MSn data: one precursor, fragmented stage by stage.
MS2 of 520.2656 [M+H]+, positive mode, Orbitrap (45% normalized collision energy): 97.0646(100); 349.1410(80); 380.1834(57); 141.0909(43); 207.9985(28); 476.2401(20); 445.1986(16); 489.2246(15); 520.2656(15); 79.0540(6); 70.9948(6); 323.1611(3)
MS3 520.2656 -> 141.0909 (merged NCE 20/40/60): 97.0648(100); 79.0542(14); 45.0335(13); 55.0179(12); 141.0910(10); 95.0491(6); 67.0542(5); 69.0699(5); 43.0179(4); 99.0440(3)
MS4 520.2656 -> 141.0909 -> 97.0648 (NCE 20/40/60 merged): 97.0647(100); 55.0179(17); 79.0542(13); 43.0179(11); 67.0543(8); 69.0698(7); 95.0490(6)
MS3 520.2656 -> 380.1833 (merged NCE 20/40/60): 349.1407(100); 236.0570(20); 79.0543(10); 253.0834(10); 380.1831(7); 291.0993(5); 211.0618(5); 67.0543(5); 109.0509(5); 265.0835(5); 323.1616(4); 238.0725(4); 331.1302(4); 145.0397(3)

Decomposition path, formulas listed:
C27H34N7O4+ -(C19H21N7O2)-> C8H13O2+ -(C2H4O)-> C6H9O+
C27H34N7O4+ -(C8H12O2)-> C19H22N7O2+
Chemical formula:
C27H33N7O4
Class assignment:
Benzene and substituted derivatives / N-phenylureas
Best-matching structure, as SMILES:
CNC(=O)Nc1ccc(-c2nc(N3CC4CCC(C3)O4)c3cnn(C4CCC5(CC4)OCCO5)c3n2)cc1
